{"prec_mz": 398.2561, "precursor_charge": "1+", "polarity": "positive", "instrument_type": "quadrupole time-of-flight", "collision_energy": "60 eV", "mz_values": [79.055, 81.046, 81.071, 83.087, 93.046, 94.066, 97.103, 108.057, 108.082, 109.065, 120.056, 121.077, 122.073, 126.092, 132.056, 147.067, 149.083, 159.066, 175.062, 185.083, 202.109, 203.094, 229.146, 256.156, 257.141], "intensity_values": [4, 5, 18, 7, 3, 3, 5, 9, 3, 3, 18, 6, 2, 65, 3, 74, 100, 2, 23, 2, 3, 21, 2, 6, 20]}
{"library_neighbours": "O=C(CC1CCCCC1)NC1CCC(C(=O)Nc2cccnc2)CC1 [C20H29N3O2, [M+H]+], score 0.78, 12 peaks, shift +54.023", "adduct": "[M+H]+", "candidate_formulas": "C22H31N5O2 (+2.6 ppm), C14H35N7O4S (+4.3 ppm), C21H35NO6 (+6.0 ppm), C20H41Cl2NO2 (-6.6 ppm); 36 CHNOPSFCl formulas within 10 ppm", "formula": "C22H31N5O2", "fragments": "203.094 C10H11N4O+; 175.062 C8H7N4O+; 149.083 C7H9N4+; 147.067 C7H7N4+; 126.092 C7H12NO+", "smiles": "Cc1n[nH]c2ncc(NC(=O)C3CCC(NC(=O)CC4CCCCC4)CC3)cc12", "name": "4-(2-cyclohexylacetamido)-N-{3-methyl-1H-pyrazolo[3,4-b]pyridin-5-yl}cyclohexane-1-carboxamide"}
